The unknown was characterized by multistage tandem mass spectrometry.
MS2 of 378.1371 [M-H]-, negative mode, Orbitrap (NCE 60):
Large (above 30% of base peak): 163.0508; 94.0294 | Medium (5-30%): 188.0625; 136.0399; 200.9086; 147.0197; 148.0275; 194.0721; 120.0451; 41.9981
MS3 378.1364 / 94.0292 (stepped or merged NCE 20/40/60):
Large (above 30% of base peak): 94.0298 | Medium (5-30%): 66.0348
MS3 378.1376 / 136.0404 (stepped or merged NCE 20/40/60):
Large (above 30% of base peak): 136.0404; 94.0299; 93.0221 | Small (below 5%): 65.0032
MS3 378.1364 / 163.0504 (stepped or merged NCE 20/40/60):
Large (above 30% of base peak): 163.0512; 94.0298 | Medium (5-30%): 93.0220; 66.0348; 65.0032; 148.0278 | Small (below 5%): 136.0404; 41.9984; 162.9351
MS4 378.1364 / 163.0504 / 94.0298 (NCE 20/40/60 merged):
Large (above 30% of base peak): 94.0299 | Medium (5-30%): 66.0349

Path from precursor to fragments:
C20H17FN5O2-, minus C15H13FN4O gives C5H4NO-
C20H17FN5O2-, minus C13H11FN4 gives C7H6NO2-
C20H17FN5O2-, minus C12H10FN3 gives C8H7N2O2-, minus C3H3NO gives C5H4NO-
formula: C20H18FN5O2
smiles: O=C(c1cncc(O)c1)N1CCN(c2ncnc(-c3ccccc3)c2F)CC1
